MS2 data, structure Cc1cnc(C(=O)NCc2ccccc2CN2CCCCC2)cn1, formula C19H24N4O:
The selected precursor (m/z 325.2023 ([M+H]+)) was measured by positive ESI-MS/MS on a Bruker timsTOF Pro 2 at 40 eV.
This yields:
S (30-100%): 93.045 [C5H5N2+]	121.041 [C6H5N2O+]
M (5-30%): 93.071 [C7H9+]	105.071 [C8H9+]	118.066 [C8H8N+]	121.066	188.144 [C13H18N+]	240.113 [C14H14N3O+]
CCS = 178.8
